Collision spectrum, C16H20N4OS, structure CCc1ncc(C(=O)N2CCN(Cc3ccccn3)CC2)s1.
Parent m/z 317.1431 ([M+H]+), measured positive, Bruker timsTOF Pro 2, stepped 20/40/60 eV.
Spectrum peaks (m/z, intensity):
intense [30-100%]: 112.0223 [C5H6NS+]; 140.0169 [C6H6NOS+]; 317.1442 [C16H21N4OS+]
moderate [5-30%]: 135.0922 [C8H11N2+]; 183.0593 [C8H11N2OS+]; 209.0754 [C10H13N2OS+]; 274.1023 [C14H16N3OS+]
faint [0-5%]: 84.0696 [C4H8N2+]; 92.0503 [C6H6N+]; 176.1189 [C10H14N3+]; 299.1334 [C16H19N4S+]
